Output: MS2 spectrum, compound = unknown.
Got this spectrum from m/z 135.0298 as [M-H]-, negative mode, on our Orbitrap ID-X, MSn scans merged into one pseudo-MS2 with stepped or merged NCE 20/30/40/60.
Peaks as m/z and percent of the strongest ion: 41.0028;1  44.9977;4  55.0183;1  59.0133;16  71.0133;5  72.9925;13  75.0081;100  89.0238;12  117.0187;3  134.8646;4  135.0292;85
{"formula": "C4H8O5", "name": "L-threonic acid", "smiles": "O=C(O)C(O)C(O)CO"}
